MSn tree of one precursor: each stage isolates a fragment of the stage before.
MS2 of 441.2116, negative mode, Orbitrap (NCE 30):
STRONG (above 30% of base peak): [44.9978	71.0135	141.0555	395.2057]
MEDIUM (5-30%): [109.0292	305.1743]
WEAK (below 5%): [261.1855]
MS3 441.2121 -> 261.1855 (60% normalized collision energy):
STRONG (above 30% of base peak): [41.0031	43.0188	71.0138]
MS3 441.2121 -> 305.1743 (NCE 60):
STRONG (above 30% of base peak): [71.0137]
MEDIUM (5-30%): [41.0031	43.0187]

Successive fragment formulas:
C22H33O9- -(C5H8O7)-> C17H25O2-
C22H33O9- -(C4H8O5)-> C18H25O4-
Anyone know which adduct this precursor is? [M+HCOO]-
What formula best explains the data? C21H32O7
SMILES: COC1OC(O)C2(CCC3(O2)C(C)CC2OC(=O)C4(C)CCCC3(C)C24)C1O
